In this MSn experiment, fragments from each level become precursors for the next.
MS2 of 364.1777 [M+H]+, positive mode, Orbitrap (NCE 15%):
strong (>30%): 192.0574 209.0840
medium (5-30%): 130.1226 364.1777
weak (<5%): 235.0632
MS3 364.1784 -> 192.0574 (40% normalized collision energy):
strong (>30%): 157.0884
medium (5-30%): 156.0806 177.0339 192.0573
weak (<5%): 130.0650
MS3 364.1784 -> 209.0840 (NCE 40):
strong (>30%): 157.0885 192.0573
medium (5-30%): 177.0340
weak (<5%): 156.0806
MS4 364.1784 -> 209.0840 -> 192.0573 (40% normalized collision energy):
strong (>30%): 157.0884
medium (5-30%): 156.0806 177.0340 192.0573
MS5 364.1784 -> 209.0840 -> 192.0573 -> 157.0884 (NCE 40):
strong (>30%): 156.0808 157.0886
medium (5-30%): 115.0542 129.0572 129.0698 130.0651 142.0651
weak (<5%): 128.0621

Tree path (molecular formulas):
C19H27ClN3O2+ -(C8H16N2O2)-> C11H11ClN+
C19H27ClN3O2+ -(C8H13NO2)-> C11H14ClN2+ -(H3N)-> C11H11ClN+ -(Cl)-> C11H11N+
Molecular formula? C19H26ClN3O2
Give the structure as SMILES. Cn1cc(CCNC(=O)NC2CCC(CO)CC2)c2ccc(Cl)cc21
